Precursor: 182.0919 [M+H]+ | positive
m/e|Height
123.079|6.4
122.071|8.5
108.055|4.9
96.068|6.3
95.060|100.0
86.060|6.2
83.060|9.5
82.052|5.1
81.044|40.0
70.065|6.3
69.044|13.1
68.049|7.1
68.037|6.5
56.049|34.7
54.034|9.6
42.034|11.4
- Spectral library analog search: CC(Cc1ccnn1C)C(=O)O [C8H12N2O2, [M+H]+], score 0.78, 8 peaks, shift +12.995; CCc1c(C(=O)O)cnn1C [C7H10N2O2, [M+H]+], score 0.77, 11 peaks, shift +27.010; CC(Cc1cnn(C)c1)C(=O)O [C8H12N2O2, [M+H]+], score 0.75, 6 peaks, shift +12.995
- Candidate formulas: C8H11N3O2 (-2.8 ppm)
- Neutral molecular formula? C8H11N3O2
- Key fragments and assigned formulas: 95.060 C5H7N2+; 81.044 C4H5N2+; 56.049 C3H6N+
- Rings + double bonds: 5
- Functional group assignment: carboxylic acid, tertiary amine, imidazole
- Inferred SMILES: O=C(O)CN1CCn2ccnc2C1
- MS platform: Orbitrap ID-X
- CE: 60% (normalized)
